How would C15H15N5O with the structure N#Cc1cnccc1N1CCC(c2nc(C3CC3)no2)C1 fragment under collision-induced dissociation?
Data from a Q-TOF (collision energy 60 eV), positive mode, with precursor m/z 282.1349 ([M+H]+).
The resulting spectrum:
| m/z | rel. int. |
|---|---|
| 78.035 | 113 |
| 92.037 | 51 |
| 103.030 | 37 |
| 104.037 | 153 |
| 105.045 | 289 |
| 120.056 | 60 |
| 132.056 | 999 |
| 145.076 | 74 |
| 155.061 | 37 |
| 170.072 | 71 |
| 172.087 | 54 |
